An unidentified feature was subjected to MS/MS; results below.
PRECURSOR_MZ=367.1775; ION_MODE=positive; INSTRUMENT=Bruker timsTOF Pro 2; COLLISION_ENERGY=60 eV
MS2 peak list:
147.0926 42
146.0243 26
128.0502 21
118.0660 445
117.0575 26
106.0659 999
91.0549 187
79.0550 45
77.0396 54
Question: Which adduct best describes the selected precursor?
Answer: [M+H]+
Question: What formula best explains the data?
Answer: C20H22N4O3
Question: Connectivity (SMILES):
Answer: CN(C)C(=O)c1cccc(NC(=O)CN2CC(=O)Nc3ccccc3C2)c1
